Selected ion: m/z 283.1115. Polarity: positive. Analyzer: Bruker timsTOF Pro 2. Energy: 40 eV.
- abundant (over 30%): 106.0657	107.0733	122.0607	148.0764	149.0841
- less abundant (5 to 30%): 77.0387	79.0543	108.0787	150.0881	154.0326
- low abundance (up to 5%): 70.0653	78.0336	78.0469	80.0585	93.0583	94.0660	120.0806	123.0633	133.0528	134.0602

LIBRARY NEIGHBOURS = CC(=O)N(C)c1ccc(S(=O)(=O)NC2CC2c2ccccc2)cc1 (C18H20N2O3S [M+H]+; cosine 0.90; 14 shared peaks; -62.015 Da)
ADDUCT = [M+H]+
FORMULA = C13H18N2O3S
PRECURSOR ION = C13H19N2O3S+
DIAGNOSTIC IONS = 77.0387 = phenyl
SMILES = c1cc(S(=O)(=O)NC2(C)CC2)ccc1N(C)C(C)=O
NAME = N-methyl-N-{4-[(1-methylcyclopropyl)sulfamoyl]phenyl}acetamide
